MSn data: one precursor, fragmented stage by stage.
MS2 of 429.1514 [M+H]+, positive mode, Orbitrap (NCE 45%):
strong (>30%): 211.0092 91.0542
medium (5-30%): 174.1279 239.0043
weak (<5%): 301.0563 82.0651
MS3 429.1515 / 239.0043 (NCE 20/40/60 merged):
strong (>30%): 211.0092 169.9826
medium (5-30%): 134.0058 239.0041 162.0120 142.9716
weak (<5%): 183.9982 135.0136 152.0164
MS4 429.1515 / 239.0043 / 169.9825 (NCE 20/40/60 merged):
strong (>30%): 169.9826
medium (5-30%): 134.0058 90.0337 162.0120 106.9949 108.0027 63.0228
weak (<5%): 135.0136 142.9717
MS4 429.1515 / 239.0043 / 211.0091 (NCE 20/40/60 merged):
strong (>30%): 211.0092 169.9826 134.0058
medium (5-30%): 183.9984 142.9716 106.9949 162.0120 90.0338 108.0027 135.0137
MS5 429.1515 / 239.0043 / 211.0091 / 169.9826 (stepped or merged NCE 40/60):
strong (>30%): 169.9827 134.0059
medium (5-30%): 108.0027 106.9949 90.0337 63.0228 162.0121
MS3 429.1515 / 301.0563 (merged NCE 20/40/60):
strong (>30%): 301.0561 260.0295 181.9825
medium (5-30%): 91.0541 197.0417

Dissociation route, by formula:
C22H26ClN4OS+, minus C12H18N2 gives C10H8ClN2OS+, minus C3H3NO gives C7H5ClNS+
C22H26ClN4OS+, minus C12H18N2 gives C10H8ClN2OS+, minus CO gives C9H8ClN2S+, minus C2H3N gives C7H5ClNS+
Q: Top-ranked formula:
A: C22H25ClN4OS
Q: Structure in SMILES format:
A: CN(CC(=O)NC1CCN(Cc2ccccc2)CC1)c1nc2c(Cl)cccc2s1
